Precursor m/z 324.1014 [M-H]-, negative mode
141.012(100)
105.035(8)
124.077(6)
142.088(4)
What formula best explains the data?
C16H20ClNO4
What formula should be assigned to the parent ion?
C16H19ClNO4-
Functional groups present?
carboxylic acid, amide, benzene ring, aryl chloride
Canonical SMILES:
Cc1cc(Cl)ccc1OCC(=O)NC1CCC(C(=O)O)CC1
Instrument:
Bruker timsTOF Pro 2
Collision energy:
60 eV
Collision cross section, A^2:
175.9
